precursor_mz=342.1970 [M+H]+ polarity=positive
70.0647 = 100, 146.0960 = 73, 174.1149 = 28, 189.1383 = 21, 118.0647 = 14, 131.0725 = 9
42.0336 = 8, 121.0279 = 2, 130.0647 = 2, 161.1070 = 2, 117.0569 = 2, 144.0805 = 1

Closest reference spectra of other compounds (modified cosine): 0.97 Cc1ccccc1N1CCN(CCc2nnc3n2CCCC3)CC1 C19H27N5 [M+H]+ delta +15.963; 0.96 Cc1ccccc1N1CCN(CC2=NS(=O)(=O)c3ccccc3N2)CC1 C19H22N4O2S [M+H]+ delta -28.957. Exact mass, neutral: 341.1903. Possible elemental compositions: C23H23N3 (+1.5 ppm), C20H24FN3O (-1.8 ppm), C16H33Cl2NO2 (+2.6 ppm), C22H28ClN (-3.8 ppm), C14H29ClFN3O3 (+4.6 ppm); 15 CHNOPSFCl formulas within 5 ppm. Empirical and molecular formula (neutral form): C20H24FN3O. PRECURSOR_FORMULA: C20H25FN3O+. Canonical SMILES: Cc1ccccc1N1CCN(CCC(=O)Nc2ccc(F)cc2)CC1. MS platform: Orbitrap ID-X. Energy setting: 60% (normalized).
